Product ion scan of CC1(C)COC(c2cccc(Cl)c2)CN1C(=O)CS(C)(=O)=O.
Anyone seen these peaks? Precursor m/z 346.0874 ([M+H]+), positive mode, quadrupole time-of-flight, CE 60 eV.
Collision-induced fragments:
119.0738=100 C8H9N+
118.0657=44 C8H8N+
154.0425=19 C8H9ClN+
91.0548=16 C7H7+
117.0717=10
181.0380=6
78.9867=5 CH3O2S+
152.0229=4
